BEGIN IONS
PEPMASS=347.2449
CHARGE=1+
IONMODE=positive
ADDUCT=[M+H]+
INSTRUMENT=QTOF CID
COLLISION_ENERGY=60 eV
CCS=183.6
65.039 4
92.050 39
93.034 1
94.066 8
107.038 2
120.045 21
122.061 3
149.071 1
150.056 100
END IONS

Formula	C19H30N4O2
Smiles	COc1nc(C)ccc1C(=O)N1CCCCC(N2CCN(C)CC2)C1
